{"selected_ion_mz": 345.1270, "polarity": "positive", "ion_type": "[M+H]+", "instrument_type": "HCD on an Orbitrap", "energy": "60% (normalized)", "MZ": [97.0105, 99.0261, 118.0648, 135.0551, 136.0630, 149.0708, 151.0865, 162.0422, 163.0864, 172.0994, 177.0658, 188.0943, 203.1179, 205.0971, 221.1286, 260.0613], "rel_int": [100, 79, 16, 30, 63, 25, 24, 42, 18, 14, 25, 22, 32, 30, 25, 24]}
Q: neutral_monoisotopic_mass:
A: 344.1195
Q: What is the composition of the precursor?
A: C18H21N2O3S+
Q: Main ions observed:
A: 205.0971 C11H13N2O2+; 203.1179 C12H15N2O+; 177.0658 C9H9N2O2+; 162.0422 C8H6N2O2+; 136.0630 C7H8N2O+; 135.0551 C7H7N2O+; 99.0261 C5H7S+; 97.0105 C5H5S+
Q: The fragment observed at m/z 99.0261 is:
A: C5H7S+
Q: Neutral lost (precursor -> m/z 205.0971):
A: C7H8OS
Q: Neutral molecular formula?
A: C18H20N2O3S
Q: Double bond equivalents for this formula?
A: 10
Q: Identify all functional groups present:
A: amide; lactam; benzene ring; thiophene
Q: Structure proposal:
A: CN1C(=O)C(C)(C)COc2ccc(NC(=O)Cc3cccs3)cc21
